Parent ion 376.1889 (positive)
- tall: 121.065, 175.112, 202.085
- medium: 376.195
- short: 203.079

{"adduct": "[M+Na]+", "formula": "C22H27NO3", "fragments": "202.085 C10H13NNaO2+; 175.112 C12H15O+; 121.065 C8H9O+", "groups": "amide; methoxy; benzene ring", "smiles": "COc1ccc(C2(NC(=O)CCc3ccccc3OC)CCCC2)cc1", "name": "3-(2-methoxyphenyl)-N-[1-(4-methoxyphenyl)cyclopentyl]propanamide", "instrument": "Bruker timsTOF Pro 2", "collision_energy": "40 eV", "ccs": "183.2"}
